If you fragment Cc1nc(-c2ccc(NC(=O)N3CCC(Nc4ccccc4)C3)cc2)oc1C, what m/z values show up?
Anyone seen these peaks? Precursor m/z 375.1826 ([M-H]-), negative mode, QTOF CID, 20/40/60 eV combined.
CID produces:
Peak m/z,Rel. Int.,Ion
92.051,0.22,C6H6N-
118.066,0.05,C8H8N-
157.077,0.03,C10H9N2-
159.093,0.24,C10H11N2-
161.108,0.42,C10H13N2-
187.087,0.07,C11H11N2O-
282.124,0.02,C16H16N3O2-
375.184,1.00,C22H23N4O2-
Ion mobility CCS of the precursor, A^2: 206.0
